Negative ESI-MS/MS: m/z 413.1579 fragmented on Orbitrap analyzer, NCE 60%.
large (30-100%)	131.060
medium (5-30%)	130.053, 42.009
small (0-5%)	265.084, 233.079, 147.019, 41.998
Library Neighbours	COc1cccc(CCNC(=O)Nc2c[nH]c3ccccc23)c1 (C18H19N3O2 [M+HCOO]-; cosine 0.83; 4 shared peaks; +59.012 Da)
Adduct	[M+HCOO]-
Formula	C18H20N6O3
Fragments	265.084 C13H9N6O-, 233.079 C9H9N6O2-, 41.998 CNO-
Smiles	COCCOc1cc(C(=O)NCc2nnnn2-c2ccc(C)cc2)ccn1
